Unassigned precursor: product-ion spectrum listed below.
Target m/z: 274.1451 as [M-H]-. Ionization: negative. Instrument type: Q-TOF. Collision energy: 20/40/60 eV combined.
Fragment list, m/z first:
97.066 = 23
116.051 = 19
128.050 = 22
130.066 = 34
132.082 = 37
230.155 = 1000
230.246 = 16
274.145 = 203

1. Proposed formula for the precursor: C16H20NO3-
2. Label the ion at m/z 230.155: C15H20NO-
3. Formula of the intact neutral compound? C16H21NO3
4. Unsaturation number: 7
5. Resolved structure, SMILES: C(CC(C)C)C(=O)N1CCCc2c(C(=O)O)cccc21
